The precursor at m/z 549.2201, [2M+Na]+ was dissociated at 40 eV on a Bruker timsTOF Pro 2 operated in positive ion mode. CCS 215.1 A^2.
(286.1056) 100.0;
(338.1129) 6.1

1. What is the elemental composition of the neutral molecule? C14H17NO4
2. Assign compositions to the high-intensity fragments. 286.1056 C14H17NNaO4+
